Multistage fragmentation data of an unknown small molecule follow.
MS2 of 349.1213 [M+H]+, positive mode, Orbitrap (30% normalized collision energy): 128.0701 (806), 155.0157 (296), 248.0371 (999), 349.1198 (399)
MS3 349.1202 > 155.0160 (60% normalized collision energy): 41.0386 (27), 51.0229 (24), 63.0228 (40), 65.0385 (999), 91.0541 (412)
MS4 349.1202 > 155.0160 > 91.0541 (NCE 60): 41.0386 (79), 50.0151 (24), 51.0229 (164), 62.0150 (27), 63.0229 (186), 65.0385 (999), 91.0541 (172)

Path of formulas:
C17H21N2O4S+ -(C10H14N2O2)-> C7H7O2S+ -(O2S)-> C7H7+
What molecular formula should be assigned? C17H20N2O4S. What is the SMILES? c1c(C(=O)N2CCC(CO)C2)ccn1S(=O)(=O)c1ccc(C)cc1. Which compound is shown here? {1-[1-(4-methylbenzenesulfonyl)-1H-pyrrole-3-carbonyl]pyrrolidin-3-yl}methanol.
